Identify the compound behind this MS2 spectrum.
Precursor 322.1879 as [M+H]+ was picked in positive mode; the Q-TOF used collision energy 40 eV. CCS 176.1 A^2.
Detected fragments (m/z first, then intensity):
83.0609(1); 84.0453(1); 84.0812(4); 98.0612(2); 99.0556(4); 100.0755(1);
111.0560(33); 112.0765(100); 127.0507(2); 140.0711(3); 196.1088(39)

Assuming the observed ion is [M+H]+, M is 322.1879 - 1.0073 = 321.1806 Da.
Formula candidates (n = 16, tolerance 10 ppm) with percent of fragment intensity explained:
C15H23N5O3 +1.7 ppm, 100%
C12H24FN5O4 -1.9 ppm, 100%
C10H24ClN9O +4.3 ppm, 100%
Result: C15H23N5O3 (+1.7 ppm, RDBE 7). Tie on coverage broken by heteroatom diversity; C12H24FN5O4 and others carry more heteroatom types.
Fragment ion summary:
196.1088 C9H14N3O2+, loss of C6H10N2O
112.0765 C6H10NO+, loss of C9H14N4O2
111.0560 C5H7N2O+, loss of C10H17N3O2
99.0556 C4H7N2O+, loss of C11H17N3O2
84.0812 C5H10N+, loss of C10H14N4O3
Structural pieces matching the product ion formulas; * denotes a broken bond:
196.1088 *CN1CC(C)OC(c2nnc(C)o2)C1
112.0765 *CN1CC(*)OC(C)C1
99.0556 *C(*)c1nnc(C)o1
Record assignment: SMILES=Cc1nnc(C2CN(Cc3noc(C(C)(C)C)n3)CC(C)O2)o1; formula=C15H23N5O3
